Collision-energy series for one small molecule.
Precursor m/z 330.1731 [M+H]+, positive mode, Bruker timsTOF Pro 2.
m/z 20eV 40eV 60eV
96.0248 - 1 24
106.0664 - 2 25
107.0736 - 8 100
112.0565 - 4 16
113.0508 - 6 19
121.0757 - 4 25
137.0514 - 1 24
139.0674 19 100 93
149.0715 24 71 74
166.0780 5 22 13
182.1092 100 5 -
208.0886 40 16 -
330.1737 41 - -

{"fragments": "208.0886 C10H11FN3O+, 182.1092 C9H13FN3+, 166.0780 C8H9FN3+, 149.0715 C8H9N2O+, 139.0674 C7H8FN2+, 137.0514 C7H6FN2+, 121.0757 C7H9N2+, 113.0508 C5H6FN2+", "formula": "C17H20FN5O", "smiles": "Cc1cnccc1CNC(=O)N1CCN(c2ncccc2F)CC1"}
